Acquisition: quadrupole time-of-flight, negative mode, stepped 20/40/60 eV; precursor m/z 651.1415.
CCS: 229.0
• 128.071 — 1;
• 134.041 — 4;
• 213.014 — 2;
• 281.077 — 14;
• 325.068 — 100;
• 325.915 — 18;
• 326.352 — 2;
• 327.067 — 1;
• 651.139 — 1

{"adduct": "[2M-H]-", "neutral_mass": "326.0737", "formula": "C14H15FN2O4S", "smiles": "CC1(C(=O)O)CCN(S(=O)(=O)c2c[nH]c3cccc(F)c23)C1"}
